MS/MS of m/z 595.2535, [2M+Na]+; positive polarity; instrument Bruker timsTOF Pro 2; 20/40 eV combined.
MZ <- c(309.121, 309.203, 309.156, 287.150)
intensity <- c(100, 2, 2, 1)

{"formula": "C16H18N2O3", "rdbe": "9"}
